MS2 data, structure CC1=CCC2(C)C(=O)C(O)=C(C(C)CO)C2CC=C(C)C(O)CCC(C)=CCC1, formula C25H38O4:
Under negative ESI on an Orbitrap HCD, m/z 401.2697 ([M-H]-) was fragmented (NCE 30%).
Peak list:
{135.0815 ... 4; 136.0525 ... 17; 137.0603 ... 70; 139.0763 ... 3; 150.0678 ... 3; 181.0495 ... 4; 325.2512 ... 4; 353.2460 ... 100; 371.2567 ... 100}
